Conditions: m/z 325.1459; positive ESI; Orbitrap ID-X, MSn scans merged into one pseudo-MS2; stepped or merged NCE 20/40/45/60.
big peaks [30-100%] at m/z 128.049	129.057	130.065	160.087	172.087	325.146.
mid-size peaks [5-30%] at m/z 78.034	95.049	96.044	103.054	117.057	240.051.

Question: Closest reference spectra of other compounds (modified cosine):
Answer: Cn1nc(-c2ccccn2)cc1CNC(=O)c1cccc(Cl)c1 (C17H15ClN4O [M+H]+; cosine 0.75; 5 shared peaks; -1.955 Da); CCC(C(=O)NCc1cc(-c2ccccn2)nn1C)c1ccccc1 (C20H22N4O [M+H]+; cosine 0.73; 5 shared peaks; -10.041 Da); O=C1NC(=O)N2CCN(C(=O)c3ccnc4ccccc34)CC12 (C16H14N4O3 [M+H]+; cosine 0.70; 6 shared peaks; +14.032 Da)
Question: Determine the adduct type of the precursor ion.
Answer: [M+H]+
Question: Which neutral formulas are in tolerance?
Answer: C18H17FN4O (0.0 ppm), C18H25FS2 (+1.4 ppm), C14H26Cl2N2O2 (+4.6 ppm), C10H24N6O2S2 (-4.9 ppm); 22 CHNOPSFCl formulas within 5 ppm
Question: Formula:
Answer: C18H17FN4O
Question: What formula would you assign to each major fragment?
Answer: 172.087 C10H10N3+, 160.087 C9H10N3+, 130.065 C9H8N+, 128.049 C9H6N+, 103.054 C8H7+
Question: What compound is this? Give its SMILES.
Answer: Fc1ccc(CC(=O)NCc2cc(-c3ccccn3)nn2C)cc1
